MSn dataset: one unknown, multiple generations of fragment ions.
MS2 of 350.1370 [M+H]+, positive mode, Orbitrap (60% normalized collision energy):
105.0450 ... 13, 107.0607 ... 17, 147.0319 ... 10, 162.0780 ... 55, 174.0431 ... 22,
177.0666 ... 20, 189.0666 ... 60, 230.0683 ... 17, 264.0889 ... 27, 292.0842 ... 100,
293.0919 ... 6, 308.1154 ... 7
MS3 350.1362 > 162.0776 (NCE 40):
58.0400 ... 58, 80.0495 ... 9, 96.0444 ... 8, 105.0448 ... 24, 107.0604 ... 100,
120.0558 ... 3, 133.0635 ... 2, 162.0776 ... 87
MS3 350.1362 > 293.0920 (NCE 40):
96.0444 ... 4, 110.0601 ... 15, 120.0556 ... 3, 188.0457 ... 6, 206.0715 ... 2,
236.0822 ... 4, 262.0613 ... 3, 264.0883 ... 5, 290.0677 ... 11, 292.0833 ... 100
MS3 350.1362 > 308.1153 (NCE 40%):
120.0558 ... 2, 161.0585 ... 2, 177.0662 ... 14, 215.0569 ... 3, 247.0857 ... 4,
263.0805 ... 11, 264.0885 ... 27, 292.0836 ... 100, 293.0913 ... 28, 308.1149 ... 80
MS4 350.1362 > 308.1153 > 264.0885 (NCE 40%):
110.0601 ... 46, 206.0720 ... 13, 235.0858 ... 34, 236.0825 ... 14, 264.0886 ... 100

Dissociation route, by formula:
C17H16N7O2+ -(C10H8N2O2)-> C7H8N5+
C17H16N7O2+ -(CH2N2)-> C16H14N5O2+
Predicted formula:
C17H15N7O2
Q: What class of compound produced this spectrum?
Benzodiazines
Assigned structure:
COc1cc2ncnc(-n3nc(-c4ccccn4)nc3N)c2cc1OC
